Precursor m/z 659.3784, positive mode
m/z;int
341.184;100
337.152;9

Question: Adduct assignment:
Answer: [2M+Na]+
Question: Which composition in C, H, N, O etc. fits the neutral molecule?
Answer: C18H26N2O3
Question: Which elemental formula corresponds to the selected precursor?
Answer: C36H52N4NaO6+
Question: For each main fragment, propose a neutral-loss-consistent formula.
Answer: 341.184 C18H26N2NaO3+
Question: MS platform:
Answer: Bruker timsTOF Pro 2
Question: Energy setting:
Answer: 20/40/60 eV combined
Question: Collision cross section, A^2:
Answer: 250.2
